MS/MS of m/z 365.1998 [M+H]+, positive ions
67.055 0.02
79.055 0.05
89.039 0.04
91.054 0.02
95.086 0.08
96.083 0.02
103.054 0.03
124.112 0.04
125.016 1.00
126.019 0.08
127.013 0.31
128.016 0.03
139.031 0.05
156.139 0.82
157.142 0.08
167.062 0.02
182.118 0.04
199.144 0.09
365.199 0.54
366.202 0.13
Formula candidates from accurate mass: C20H29ClN2O2 (+2.1 ppm), C13H28N6O4S (+8.9 ppm), C14H28N4O7 (-9.0 ppm); 47 CHNOPSFCl formulas within 10 ppm
Deduce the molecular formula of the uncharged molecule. C20H29ClN2O2
Diagnostic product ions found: 125.016 = chlorobenzyl
What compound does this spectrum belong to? N-[1-(2-chlorophenyl)-2-methylpropyl]-3-cyclobutyl-3-(methoxymethyl)azetidine-1-carboxamide
2D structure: COCC1(C2CCC2)CN(C(=O)NC(c2ccccc2Cl)C(C)C)C1
MS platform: Bruker timsTOF Pro 2
Energy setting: 20/40/60 eV combined
CCS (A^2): 188.8
